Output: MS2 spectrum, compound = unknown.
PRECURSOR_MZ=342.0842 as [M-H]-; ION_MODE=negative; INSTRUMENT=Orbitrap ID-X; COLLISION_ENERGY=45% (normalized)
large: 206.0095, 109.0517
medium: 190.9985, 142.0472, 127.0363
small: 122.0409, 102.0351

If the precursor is [M-H]-, then M = 342.0842 + 1.0073 = 343.0915 Da.
Searched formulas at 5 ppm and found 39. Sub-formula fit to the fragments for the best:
C13H15F2N5O2S +0.1 ppm, 100%
C8H16ClF2N9S +2.6 ppm, 100%
C12H14FN5O6 -3.9 ppm, 100%
Coverage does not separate C13H15F2N5O2S from C12H14FN5O6; the formula is C13H15F2N5O2S (+0.1 ppm, RDBE 8).
Fragment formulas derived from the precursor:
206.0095 C7H6F2NO2S-, loss of C6H8N4
190.9985 C7H5F2O2S-, loss of C6H9N5
127.0363 C7H5F2-, loss of C6H9N5O2S
109.0517 C4H5N4-, loss of C9H9F2NO2S
The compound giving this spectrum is 1-[3-(difluoromethyl)benzenesulfonyl]-4-(1H-1,2,4-triazol-3-yl)piperazine, C13H15F2N5O2S, SMILES O=S(=O)(c1cccc(C(F)F)c1)N1CCN(c2ncn[nH]2)CC1.
